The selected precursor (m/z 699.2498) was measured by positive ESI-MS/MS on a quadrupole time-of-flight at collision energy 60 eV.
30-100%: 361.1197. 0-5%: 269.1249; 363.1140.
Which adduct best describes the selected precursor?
[2M+Na]+
What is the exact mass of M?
338.1300
Give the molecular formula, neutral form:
C16H22N2O4S
